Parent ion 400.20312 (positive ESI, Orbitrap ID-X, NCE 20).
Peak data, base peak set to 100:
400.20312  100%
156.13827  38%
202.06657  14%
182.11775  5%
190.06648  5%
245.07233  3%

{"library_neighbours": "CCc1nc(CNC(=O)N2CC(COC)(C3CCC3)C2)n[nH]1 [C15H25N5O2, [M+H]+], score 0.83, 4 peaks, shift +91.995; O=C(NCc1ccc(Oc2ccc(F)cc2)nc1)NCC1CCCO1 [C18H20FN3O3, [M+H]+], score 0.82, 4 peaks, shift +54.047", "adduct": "[M+H]+", "candidate_formulas": "C22H26FN3O3 (+0.1 ppm), C19H27F2N3O4 (-2.8 ppm), C14H33N5O4S2 (-3.9 ppm); 38 CHNOPSFCl formulas within 5 ppm", "formula": "C22H26FN3O3", "groups": "urea; benzene ring; pyridine; pyrrolidine; aryl fluoride", "smiles": "O=C(NCc1ccc(Oc2cccnc2)c(F)c1)N1CCC(C2CCOCC2)C1"}
